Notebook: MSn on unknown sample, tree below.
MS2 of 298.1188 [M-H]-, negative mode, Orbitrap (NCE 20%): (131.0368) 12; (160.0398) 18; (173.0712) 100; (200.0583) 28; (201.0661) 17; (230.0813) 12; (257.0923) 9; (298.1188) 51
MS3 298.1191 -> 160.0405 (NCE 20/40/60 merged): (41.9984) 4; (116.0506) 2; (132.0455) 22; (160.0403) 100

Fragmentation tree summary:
C16H16N3O3- -(C7H10N2O)-> C9H6NO2-
What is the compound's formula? C16H17N3O3
Proposed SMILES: Cc1noc(-c2ccccc2)c1NC(=O)C1CCNC(=O)C1
